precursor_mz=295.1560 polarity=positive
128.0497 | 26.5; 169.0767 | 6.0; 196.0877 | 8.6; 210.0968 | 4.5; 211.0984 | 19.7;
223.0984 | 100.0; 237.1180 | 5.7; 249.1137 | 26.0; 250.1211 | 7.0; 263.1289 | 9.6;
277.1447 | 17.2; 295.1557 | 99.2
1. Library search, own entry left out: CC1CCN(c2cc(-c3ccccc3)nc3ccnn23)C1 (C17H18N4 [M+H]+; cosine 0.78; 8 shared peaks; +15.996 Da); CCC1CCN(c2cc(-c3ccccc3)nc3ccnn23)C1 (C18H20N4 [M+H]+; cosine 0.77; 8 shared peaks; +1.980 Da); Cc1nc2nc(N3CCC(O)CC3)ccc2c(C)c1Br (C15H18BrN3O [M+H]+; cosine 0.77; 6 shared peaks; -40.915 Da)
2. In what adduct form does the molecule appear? [M+H]+
3. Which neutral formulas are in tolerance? C9H20ClFN8 (+1.3 ppm), C17H18N4O (+2.3 ppm), C15H23N2O2P (-3.4 ppm), C10H15FN10 (+7.5 ppm), C14H28ClO2P (-9.6 ppm); 21 CHNOPSFCl formulas within 10 ppm
4. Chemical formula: C17H18N4O
5. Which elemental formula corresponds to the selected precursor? C17H19N4O+
6. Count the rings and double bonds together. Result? 11
7. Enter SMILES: C1C(CO)CCN1c1cc(-c2ccccc2)nc2ccnn12
8. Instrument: Bruker timsTOF Pro 2
9. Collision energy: 40 eV
10. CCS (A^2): 171.4
